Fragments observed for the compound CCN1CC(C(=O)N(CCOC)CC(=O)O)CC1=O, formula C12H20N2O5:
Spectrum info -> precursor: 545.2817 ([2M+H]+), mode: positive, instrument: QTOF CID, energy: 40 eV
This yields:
major, >30% | 216.088 [C9H14NO5+], 241.119 [C11H17N2O4+], 273.146 [C12H21N2O5+]
moderate, 5-30% | 134.082 [C5H12NO3+], 227.140 [C11H19N2O3+]
minor, <5% | 88.077 [C4H10NO+], 112.076 [C6H10NO+], 158.081 [C7H12NO3+]
CCS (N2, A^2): 221.2
